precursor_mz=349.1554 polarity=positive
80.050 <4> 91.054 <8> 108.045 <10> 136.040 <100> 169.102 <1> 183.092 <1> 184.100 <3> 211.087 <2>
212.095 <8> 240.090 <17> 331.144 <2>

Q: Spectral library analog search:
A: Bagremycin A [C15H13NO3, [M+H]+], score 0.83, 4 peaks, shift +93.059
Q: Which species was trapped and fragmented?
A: [M+H]+
Q: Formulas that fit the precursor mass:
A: C16H23F3N2OS (-0.6 ppm), C21H20N2O3 (+2.1 ppm), C12H27Cl2FN4O2 (-4.0 ppm); 69 CHNOPSFCl formulas within 10 ppm
Q: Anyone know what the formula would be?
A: C21H20N2O3
Q: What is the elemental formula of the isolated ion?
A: C21H21N2O3+
Q: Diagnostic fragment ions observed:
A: 91.054 = benzyl/tropylium
Q: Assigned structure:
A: Cc1ccc(C(=O)Nc2ccc(OCc3ccccc3)cc2C)c(=O)[nH]1
Q: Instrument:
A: Bruker timsTOF Pro 2
Q: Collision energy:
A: 40 eV
Q: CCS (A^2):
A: 191.1
